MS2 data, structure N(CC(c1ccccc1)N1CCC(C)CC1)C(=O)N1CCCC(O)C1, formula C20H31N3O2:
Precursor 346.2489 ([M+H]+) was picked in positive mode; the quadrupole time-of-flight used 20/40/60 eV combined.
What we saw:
84.082; 28 (C5H10N+) / 85.065; 2 (C5H9O+) / 100.113; 4 (C6H14N+) / 120.082; 27 (C8H10N+) / 128.072; 35 (C6H10NO2+) / 245.166; 18 (C15H21N2O+) / 247.145; 100 (C14H19N2O2+) / 346.249; 84 (C20H32N3O2+)
